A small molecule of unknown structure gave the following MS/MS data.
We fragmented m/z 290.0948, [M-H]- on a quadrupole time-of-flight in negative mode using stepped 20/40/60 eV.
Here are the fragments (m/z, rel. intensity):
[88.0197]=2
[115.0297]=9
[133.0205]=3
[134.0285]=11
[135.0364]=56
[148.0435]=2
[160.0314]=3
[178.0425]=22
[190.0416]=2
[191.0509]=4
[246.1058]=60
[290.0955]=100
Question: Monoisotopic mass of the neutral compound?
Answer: 291.1019
Question: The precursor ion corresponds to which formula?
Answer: C14H13FN3O3-
Question: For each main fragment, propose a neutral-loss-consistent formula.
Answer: 246.1058 C13H13FN3O-, 178.0425 C8H5FN3O-, 160.0314 C8H3FN3-, 135.0364 C7H4FN2-, 134.0285 C7H3FN2-, 133.0205 C7H2FN2-, 115.0297 C7H3N2-
Question: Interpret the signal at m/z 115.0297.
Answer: C7H3N2-
Question: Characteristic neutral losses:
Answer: CO2 (carbon dioxide) to 246.1058
Question: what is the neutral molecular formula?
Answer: C14H14FN3O3
Question: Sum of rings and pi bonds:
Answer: 9
Question: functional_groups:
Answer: carboxylic acid; amide; benzene ring; piperidine; imidazole; aryl fluoride
Question: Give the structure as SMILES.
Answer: O=C(O)C1CCCN(C(=O)c2cc(F)cc3[nH]cnc23)C1
Question: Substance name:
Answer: 1-(6-fluoro-1H-1,3-benzodiazole-4-carbonyl)piperidine-3-carboxylic acid
